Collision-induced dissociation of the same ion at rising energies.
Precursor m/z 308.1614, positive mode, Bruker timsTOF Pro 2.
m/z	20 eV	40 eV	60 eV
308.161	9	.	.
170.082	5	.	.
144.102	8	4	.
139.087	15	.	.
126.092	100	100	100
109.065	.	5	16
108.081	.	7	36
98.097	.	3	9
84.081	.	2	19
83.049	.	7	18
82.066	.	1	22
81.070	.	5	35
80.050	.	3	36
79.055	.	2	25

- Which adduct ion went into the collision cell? [M+H]+
- Best-fit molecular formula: C15H21N3O4
- What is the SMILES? c1(C2CC2)cc(CNC(=O)N2CCCC(CC(=O)O)C2)on1
